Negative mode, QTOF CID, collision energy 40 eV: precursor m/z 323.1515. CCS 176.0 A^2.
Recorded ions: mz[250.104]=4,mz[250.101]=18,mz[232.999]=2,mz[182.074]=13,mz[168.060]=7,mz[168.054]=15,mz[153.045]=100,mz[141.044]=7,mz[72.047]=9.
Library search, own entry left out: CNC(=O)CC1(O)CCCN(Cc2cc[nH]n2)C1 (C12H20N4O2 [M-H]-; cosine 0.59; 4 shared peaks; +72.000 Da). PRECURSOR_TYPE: [M-H]-. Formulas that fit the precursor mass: C18H20N4O2 (+0.5 ppm), C14H25FO7 (+1.1 ppm), C15H26F2O3S (+5.3 ppm), C12H25ClN4O4 (+7.2 ppm); 33 CHNOPSFCl formulas within 10 ppm. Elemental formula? C18H20N4O2. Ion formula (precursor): C18H19N4O2-. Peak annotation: 250.101 C15H12N3O-; 182.074 C11H8N3-; 72.047 C3H6NO-. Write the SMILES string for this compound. CNC(=O)CC1(O)CCCN(c2c(C#N)cnc3ccccc23)C1.
